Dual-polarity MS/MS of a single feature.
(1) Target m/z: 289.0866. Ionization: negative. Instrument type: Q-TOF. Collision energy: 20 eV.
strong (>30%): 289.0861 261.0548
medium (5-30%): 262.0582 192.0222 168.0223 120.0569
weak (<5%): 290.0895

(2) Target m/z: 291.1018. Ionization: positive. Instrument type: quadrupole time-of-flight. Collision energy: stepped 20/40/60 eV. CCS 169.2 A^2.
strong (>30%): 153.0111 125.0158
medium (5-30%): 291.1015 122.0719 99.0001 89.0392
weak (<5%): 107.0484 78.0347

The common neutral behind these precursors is 290.0939 from 289.0866 as [M-H]-, 290.0945 from 291.1018 as [M+H]+.
FORMULA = C14H15ClN4O
FRAGMENTS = from the [M-H]- precursor, 261.0548 C12H10ClN4O-; 192.0222 C10H7ClNO-; 168.0223 C8H7ClNO-; 120.0569 C6H6N3-
SMILES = Cc1cc(Cl)ccc1C(=O)NC1(c2nnc[nH]2)CCC1
